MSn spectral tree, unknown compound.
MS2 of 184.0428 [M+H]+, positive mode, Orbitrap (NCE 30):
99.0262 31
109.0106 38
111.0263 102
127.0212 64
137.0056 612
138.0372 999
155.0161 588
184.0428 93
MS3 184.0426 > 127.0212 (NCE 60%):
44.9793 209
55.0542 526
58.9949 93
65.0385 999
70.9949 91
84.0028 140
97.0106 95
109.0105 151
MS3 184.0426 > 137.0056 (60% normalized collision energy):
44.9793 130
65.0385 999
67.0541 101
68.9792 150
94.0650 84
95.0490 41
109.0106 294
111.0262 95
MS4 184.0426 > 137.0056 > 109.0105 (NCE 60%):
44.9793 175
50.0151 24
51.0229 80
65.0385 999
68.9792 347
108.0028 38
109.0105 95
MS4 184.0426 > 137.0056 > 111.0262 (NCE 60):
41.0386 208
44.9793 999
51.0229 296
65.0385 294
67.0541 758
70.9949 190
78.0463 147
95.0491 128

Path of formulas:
C8H10NO2S+ -(C2H3NO)-> C6H7OS+
C8H10NO2S+ -(CH5NO)-> C7H5OS+ -(CO)-> C6H5S+
Identify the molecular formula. C8H9NO2S. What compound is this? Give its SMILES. O=C(O)C1NCCc2sccc21.
